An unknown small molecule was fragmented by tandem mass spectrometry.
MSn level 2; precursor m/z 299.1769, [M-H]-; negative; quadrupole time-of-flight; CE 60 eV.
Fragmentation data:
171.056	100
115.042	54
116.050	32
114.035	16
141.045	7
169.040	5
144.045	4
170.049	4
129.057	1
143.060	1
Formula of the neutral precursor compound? C18H24N2O2. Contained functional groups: amide; alcohol; benzene ring; indole. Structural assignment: O=C(NCC1(CCO)CCCCC1)c1ccc2cc[nH]c2c1.
